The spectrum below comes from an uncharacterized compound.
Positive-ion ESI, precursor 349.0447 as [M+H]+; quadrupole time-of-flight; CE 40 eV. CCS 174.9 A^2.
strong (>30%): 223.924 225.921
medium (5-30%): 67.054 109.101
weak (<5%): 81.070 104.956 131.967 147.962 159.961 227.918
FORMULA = C13H17ClN2O3S2
SMILES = NS(=O)(=O)c1sc(Cl)cc1C(=O)NCCC1=CCCCC1
